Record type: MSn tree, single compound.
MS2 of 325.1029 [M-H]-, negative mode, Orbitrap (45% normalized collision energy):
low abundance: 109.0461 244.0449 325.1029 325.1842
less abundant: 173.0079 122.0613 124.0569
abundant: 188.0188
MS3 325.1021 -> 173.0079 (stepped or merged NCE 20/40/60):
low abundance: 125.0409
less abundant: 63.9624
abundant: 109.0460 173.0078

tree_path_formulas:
C15H18FN2O3S- -(C8H12N2O)-> C7H6FO2S-
FORMULA: C15H19FN2O3S
SMILES: Cc1cc(S(=O)(=O)NCCC(O)c2cccn2C)ccc1F
